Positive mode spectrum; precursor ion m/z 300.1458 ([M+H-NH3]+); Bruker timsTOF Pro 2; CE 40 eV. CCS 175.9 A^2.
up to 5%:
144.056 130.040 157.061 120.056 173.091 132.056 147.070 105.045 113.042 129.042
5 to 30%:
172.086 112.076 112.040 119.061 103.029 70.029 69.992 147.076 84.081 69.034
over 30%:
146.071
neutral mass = 316.1648
candidate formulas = C15H20N6O2 (+0.9 ppm), C14H25ClN4O2 (-4.8 ppm), C10H20F4N6O (+5.1 ppm), C17H29ClOS (+7.3 ppm); 31 CHNOPSFCl formulas within 10 ppm
formula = C15H20N6O2
precursor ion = C15H18N5O2+
groups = amide, imide, tertiary amine, nitrile, urea, pyridine, piperazine
smiles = c1(C#N)ccnc(N2CCN(CCCC(=O)NC(N)=O)CC2)c1
name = {4-[4-(4-cyanopyridin-2-yl)piperazin-1-yl]butanoyl}urea
